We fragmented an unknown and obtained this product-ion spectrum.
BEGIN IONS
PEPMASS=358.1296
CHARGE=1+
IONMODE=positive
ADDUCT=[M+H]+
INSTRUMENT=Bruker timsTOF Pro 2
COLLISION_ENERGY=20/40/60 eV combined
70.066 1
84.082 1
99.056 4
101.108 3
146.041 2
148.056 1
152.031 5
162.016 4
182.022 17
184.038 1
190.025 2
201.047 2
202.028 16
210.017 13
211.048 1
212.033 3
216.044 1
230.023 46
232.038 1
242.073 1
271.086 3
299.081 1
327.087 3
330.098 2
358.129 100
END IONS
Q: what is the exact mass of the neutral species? 357.1213. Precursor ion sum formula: C15H16F4N5O+. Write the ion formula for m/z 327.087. C14H11F4N4O+. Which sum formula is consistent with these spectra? C15H15F4N5O. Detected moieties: amide, secondary amine, benzene ring, pyrrolidine, trifluoromethyl, aryl fluoride. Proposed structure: CN(C(=O)c1nnn(-c2cccc(F)c2)c1C(F)(F)F)C1CCNC1.
